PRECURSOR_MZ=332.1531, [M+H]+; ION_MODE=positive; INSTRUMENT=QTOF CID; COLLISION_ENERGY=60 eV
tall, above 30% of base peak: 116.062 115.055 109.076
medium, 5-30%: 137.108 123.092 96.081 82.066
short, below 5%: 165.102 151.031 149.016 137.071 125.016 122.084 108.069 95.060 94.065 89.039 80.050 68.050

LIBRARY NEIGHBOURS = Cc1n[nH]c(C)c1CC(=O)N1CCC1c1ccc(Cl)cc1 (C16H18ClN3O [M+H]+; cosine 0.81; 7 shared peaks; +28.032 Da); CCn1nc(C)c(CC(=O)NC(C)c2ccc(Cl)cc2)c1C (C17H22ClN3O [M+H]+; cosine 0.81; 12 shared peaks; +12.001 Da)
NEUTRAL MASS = 331.1451
FORMULA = C18H22ClN3O
SMILES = CCn1nc(C)c(CC(=O)NC2CC2c2cccc(Cl)c2)c1C
